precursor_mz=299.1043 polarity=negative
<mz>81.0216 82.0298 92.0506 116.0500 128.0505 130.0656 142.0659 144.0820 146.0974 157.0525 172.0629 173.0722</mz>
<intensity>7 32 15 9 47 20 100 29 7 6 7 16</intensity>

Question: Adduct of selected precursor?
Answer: [M-H]-
Question: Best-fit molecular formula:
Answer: C16H16N2O4
Question: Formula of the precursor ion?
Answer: C16H15N2O4-
Question: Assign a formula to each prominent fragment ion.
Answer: 144.0820 C10H10N-; 128.0505 C9H6N-; 82.0298 C4H4NO-
Question: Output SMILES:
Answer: Cc1ocnc1C(=O)N1CCC(CC(=O)O)c2ccccc21
Question: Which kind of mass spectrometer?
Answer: Bruker timsTOF Pro 2
Question: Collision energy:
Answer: 60 eV
Question: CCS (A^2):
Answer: 170.4
